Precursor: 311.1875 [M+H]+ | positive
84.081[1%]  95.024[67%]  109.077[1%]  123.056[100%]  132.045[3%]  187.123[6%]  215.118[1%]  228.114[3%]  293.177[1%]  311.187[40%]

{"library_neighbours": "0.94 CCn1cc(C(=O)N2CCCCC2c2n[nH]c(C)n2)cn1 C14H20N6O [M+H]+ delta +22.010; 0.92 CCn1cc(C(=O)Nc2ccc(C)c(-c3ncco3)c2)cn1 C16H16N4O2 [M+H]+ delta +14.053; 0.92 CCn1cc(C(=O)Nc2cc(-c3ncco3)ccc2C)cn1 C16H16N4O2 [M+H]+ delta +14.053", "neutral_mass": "310.1794", "formula": "C18H22N4O", "fragments": "228.114 C13H14N3O+, 187.123 C12H15N2+, 123.056 C6H7N2O+, 95.024 C4H3N2O+", "rdbe": "10", "groups": "amide, tertiary amine, benzene ring, pyrrolidine, pyrazole", "smiles": "N12CCCC1CN(C(=O)c1cnn(CC)c1)c1ccccc1C2", "instrument": "Bruker timsTOF Pro 2", "collision_energy": "stepped 20/40/60 eV", "ccs": "173.1"}
